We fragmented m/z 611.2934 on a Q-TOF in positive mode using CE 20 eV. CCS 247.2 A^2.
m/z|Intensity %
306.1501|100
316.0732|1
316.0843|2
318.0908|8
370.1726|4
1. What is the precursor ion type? [2M+H]+
2. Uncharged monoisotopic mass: 305.1427
3. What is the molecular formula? C17H20FNO3
4. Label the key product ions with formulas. 306.1501 C17H21FNO3+
